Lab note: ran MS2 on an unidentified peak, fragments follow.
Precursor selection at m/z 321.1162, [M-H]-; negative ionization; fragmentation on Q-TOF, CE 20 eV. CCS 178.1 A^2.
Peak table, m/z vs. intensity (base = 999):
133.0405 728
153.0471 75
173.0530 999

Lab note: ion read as [M-H]-, so M = 321.1162 + 1.0073 = 322.1235 Da.
formula_candidates=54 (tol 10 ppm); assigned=C15H16F2N4O2; error=-2.0 ppm; rdbe=9
Main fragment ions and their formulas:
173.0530 C7H7F2N2O-, loss of C8H8N2O
153.0471 C7H6FN2O-, loss of C8H9FN2O
133.0405 C7H5N2O-, loss of C8H10F2N2O
Verdict: CC(NC(=O)Nc1cccc(OCC(F)F)n1)c1ccncc1 (formula C15H16F2N4O2).
